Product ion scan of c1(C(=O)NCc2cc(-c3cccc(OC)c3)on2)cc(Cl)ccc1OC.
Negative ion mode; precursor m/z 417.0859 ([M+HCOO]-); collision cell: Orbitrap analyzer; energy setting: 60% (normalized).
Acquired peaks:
peak_mz|Abund
44.9976|1.00
127.0202|0.30
128.0280|0.36
159.0317|0.40
174.0552|0.27
